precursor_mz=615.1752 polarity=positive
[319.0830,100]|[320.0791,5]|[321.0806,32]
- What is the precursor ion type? [2M+Na]+
- What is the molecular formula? C14H17ClN2O3
- Formula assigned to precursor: C28H34Cl2N4NaO6+
- How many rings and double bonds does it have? 7
- MS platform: Bruker timsTOF Pro 2
- Which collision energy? 20 eV
- CCS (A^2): 239.7
